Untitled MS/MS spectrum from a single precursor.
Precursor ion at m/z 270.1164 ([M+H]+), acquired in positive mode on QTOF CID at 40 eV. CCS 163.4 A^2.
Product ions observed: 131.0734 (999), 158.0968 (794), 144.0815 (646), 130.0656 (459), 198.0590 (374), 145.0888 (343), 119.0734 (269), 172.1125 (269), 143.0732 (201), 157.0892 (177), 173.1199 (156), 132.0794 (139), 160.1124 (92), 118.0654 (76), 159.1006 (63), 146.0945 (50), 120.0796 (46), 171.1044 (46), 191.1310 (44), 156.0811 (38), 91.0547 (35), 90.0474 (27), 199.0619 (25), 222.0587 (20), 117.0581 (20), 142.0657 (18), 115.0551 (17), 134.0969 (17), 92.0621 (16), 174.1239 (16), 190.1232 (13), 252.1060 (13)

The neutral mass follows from [M+H]+ as 270.1164 - 1.0073 = 269.1091 Da.
Accurate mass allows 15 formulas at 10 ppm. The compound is C13H19NO3S (+2.1 ppm, 5 rings plus double bonds).
Sub-formulas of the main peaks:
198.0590 C9H12NO2S+, loss of C4H8O
158.0968 C11H12N+, loss of C2H8O3S
145.0888 C10H11N+, loss of C3H9O3S
144.0815 C10H10N+, loss of C3H10O3S
119.0734 C8H9N+, loss of C5H11O3S
The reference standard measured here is 3-methanesulfonyl-4-methyl-N-[(3-methyloxetan-3-yl)methyl]aniline, C13H19NO3S, Cc1ccc(NCC2(C)COC2)cc1S(C)(=O)=O.
